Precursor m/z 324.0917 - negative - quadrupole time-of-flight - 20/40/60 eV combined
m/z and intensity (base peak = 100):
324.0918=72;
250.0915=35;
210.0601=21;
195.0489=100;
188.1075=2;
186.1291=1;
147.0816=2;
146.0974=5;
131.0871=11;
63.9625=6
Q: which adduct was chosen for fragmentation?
[M-H]-
Write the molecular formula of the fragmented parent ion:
C15H18NO5S-
Calculated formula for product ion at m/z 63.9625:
O2S-
What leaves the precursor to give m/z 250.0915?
C2H2O3
Molecular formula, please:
C15H19NO5S
Give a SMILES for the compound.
O=C(O)C1(NS(=O)(=O)c2ccc3c(c2)CCCC3)CCOC1
